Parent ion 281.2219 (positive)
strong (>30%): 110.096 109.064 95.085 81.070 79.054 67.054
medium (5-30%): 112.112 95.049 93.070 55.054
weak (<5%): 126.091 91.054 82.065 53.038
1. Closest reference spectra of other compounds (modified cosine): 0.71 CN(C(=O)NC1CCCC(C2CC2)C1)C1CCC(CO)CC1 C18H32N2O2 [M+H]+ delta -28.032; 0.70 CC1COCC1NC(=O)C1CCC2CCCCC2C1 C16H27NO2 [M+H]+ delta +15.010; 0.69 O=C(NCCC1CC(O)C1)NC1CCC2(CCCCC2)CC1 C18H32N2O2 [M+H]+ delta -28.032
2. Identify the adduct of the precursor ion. [M+H]+
3. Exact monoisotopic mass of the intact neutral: 280.2151
4. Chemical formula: C16H28N2O2
5. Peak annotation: 110.096 C7H12N+, 109.064 C7H9O+, 95.085 C7H11+
6. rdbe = 4
7. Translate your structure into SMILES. COC1CCC(CNC(=O)C2NCC23CCCC3)CC1
8. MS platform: Orbitrap ID-X
9. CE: 60% (normalized)
